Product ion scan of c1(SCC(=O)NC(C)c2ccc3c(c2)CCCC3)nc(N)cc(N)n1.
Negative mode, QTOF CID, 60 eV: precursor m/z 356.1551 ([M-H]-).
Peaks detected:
65.0152   100, 67.0312   10, 72.9744   14, 82.0414   79, 107.0391   26, 109.0503   13, 122.0593   12, 123.0536   16, 124.0630   66, 124.0671   11, 125.0475   18, 141.0213   11, 141.0236   29, 155.0380   12, 184.1004   27, 199.1233   94
Collision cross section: 185.3
